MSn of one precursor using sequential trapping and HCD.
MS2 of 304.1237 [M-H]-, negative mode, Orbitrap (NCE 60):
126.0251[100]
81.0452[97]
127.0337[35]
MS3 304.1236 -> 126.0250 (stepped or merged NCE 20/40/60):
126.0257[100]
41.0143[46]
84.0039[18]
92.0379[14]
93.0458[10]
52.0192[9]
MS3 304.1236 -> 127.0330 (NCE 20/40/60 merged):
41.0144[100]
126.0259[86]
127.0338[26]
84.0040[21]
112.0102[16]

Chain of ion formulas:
C14H18N5OS- -(C9H12N3O)-> C5H6N2S-
C14H18N5OS- -(C9H11N3O)-> C5H7N2S-
Q: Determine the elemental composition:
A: C14H19N5OS
Q: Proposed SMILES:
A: Cc1nc(N2CCN(C(=O)c3cn[nH]c3C)CC2)sc1C
